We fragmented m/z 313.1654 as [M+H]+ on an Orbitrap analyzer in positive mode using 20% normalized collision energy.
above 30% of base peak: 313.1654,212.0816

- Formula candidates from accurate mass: C17H28OS2 (-0.1 ppm), C13H25FO7 (-1.0 ppm), C17H20N4O2 (-1.6 ppm), C10H17FN10O (+3.3 ppm); 17 CHNOPSFCl formulas within 5 ppm
- What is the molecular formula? C17H20N4O2
- What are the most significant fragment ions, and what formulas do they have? 212.0816 C12H10N3O+
- Structure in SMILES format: c12cc(-c3nnc(C)o3)ccc1ccn2CC(=O)N(CC)CC
